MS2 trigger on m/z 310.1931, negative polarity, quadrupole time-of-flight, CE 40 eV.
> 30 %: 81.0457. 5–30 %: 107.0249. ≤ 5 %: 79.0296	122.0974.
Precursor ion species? [M-H]-. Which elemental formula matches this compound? C19H25N3O. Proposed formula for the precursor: C19H24N3O-. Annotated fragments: 122.0974 C8H12N-, 107.0249 C5H3N2O-, 81.0457 C4H5N2-. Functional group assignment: amide; benzene ring; pyrazole. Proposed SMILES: O=C(Cc1ccn[nH]1)NC(CC1CCCCC1)c1ccccc1. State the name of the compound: N-(2-cyclohexyl-1-phenylethyl)-2-(1H-pyrazol-5-yl)acetamide.
